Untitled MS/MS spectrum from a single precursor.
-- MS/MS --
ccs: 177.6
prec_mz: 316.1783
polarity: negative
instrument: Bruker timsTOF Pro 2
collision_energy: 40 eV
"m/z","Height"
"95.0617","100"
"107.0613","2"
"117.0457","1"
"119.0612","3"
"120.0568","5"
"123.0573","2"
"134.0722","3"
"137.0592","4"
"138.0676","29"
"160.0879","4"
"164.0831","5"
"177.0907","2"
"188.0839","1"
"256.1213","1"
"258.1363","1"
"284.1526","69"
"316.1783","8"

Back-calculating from [M-H]-, 316.1783 + 1.0073 yields a neutral mass of 317.1856 Da.
With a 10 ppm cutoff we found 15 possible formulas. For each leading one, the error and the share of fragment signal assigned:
C16H23N5O2 +1.3 ppm, 100%
C13H24FN5O3 -2.3 ppm, 97%
C14H28N3O3P -3.9 ppm, 97%
Fragment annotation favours C16H23N5O2, with a +1.3 ppm error and RDBE of 8.
Fragment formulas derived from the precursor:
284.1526 C15H18N5O-, loss of methanol (CH4O)
164.0831 C8H10N3O-, loss of C8H12N2O
160.0879 C9H10N3-, loss of C7H12N2O2
138.0676 C6H8N3O-, loss of C10H14N2O
120.0568 C6H6N3-, loss of C10H16N2O2
95.0617 C5H7N2-, loss of C11H15N3O2
Fragment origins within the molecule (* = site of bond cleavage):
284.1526 *CCn1ncc2c1C(NC(=O)c1nc(C)[nH]c1C)CCC2
160.0879 *CCn1ncc2c1C(N*)CCC2
138.0676 *NC(=O)c1nc(C)[nH]c1C
95.0617 *c1nc(C)[nH]c1C
The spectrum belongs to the C16H23N5O2 compound COCCn1ncc2c1C(NC(=O)c1nc(C)[nH]c1C)CCC2.
